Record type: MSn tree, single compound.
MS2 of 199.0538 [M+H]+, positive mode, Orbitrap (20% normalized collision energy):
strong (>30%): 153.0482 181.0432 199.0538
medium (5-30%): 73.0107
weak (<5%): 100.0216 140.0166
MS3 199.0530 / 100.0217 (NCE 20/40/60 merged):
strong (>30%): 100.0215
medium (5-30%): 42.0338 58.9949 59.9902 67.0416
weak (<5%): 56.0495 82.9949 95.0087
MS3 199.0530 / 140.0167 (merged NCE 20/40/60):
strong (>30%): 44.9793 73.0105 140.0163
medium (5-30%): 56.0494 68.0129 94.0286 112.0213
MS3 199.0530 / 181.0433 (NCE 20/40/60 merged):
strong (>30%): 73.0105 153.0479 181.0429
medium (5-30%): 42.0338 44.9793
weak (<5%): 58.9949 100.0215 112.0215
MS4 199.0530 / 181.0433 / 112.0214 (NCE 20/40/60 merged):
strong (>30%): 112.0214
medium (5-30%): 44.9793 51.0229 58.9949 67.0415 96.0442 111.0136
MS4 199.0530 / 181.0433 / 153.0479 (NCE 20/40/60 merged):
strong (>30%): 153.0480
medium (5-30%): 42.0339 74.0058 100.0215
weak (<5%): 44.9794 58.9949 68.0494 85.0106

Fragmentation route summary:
C8H11N2O2S+, minus C4H5NO2 gives C4H6NS+
C8H11N2O2S+, minus C2H5NO gives C6H6NOS+
C8H11N2O2S+, minus H2O gives C8H9N2OS+, minus CO gives C7H9N2S+
What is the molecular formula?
C8H10N2O2S
Deduced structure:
c1(NC2CC2)snc(C)c1C(=O)O
